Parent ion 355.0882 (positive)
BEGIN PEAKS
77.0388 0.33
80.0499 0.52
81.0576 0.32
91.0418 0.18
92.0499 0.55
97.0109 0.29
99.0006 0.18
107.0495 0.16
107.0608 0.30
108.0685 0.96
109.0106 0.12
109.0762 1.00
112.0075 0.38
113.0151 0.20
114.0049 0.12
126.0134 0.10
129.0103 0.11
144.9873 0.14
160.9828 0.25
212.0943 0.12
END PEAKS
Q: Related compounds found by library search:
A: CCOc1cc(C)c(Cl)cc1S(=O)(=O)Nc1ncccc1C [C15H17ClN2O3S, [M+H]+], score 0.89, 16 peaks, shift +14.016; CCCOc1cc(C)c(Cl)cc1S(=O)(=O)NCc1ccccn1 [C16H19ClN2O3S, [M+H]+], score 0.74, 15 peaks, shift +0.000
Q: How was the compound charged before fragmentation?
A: [M+H]+
Q: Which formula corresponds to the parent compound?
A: C16H19ClN2O3S
Q: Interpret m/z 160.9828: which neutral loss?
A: C10H14N2O2
Q: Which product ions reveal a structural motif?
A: 77.0388 = phenyl
Q: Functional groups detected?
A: sulfonamide, benzene ring, pyridine, aryl chloride
Q: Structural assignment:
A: CCCOc1cc(C)c(Cl)cc1S(=O)(=O)Nc1ncccc1C
Q: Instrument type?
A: Bruker timsTOF Pro 2
Q: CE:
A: 60 eV
Q: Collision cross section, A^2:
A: 179.8
